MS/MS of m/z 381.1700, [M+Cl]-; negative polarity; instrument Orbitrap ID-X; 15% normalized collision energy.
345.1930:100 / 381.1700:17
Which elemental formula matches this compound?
C18H26N4O3
Elemental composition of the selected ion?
C18H26ClN4O3-
Determine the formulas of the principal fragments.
345.1930 C18H25N4O3-
Index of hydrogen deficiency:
8
Please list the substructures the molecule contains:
amide, urea, benzene ring
Proposed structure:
CC(=O)Nc1cccc(NC(=O)N2CCCN(C(=O)C(C)C)CC2)c1
